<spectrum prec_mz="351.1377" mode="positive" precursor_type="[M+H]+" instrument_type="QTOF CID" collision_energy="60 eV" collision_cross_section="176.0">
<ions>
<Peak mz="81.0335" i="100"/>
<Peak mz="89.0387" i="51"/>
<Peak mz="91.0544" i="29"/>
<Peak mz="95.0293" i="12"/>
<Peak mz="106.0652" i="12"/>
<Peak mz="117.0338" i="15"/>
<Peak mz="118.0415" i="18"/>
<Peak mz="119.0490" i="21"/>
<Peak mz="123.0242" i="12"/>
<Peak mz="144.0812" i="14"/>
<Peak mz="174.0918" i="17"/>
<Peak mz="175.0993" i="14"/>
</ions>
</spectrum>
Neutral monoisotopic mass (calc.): 350.1300
Possible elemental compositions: C17H22N2O4S (+1.1 ppm), C15H24F2N2OS2 (+1.7 ppm), C9H21ClF2N6O4 (+6.7 ppm); 82 CHNOPSFCl formulas within 10 ppm
Q: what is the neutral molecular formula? C17H22N2O4S
Q: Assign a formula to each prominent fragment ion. 174.0918 C11H12NO+; 144.0812 C10H10N+; 119.0490 C8H7O+; 118.0415 C8H6O+; 117.0338 C8H5O+; 91.0544 C7H7+; 89.0387 C7H5+; 81.0335 C5H5O+
List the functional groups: amide, sulfonamide, benzene ring, furan
Inferred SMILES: CCN(CC)C(=O)c1cc(S(=O)(=O)NCc2ccco2)ccc1C
Which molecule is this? N,N-diethyl-5-{[(furan-2-yl)methyl]sulfamoyl}-2-methylbenzamide
